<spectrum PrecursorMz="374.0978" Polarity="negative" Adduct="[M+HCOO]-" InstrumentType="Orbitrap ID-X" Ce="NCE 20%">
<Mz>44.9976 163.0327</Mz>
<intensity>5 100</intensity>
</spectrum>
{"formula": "C17H16FN3OS", "rdbe": "11", "groups": "amide; nitrile; thioether; benzene ring; pyridine; aryl fluoride", "smiles": "Cc1cc(C)c(C#N)c(SCCC(=O)Nc2ccc(F)cc2)n1"}
